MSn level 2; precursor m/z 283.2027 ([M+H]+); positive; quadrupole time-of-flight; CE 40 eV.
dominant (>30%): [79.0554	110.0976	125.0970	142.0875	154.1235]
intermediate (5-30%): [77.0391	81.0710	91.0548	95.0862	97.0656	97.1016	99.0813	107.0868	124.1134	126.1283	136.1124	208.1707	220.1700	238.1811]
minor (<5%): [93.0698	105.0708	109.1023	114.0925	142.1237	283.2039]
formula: C15H26N2O3
smiles: NC(=O)C1(CNC2CCOC23CCCC3)CCOCC1
